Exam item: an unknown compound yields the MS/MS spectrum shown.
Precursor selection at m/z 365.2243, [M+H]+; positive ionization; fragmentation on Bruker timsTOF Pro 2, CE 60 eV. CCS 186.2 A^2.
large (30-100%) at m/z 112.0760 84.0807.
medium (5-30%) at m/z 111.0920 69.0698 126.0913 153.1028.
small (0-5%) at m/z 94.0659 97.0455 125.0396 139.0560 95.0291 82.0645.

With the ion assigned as [M+H]+, the free molecule has mass 365.2243 - 1.0073 = 364.2170.
35 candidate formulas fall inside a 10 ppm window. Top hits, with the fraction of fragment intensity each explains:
C20H29FN2O3 +2.2 ppm, 100%
C18H26F2N6 -4.6 ppm, 100%
C13H26F2N8O2 +6.4 ppm, 100%
C15H27F3N6O -7.7 ppm, 100%
C18H28F4N2O +8.9 ppm, 100%
The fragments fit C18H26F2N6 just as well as C20H29FN2O3, but the true formula is C20H29FN2O3 (+2.2 ppm, RDBE 7).
How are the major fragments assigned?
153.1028 C8H13N2O+, loss of C12H17FO2
126.0913 C7H12NO+, loss of C13H18FNO2
125.0396 C7H6FO+, loss of C13H24N2O2
112.0760 C6H10NO+, loss of C14H20FNO2
111.0920 C6H11N2+, loss of C14H19FO3
97.0455 C6H6F+, loss of C14H24N2O3
84.0807 C5H10N+, loss of C15H20FNO3; tetrahydropyridinium (piperidine type)
69.0698 C5H9+, loss of C15H21FN2O3
Candidate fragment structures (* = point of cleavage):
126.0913 *C1CCCN(C(C)=O)C1
125.0396 *COc1ccccc1F
97.0455 *c1ccccc1F
69.0698 *C(*)C(C)(C)C
What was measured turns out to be CC(=O)N1CCCC(C(=O)NC(COc2ccccc2F)C(C)(C)C)C1, i.e. C20H29FN2O3.
Stereochemical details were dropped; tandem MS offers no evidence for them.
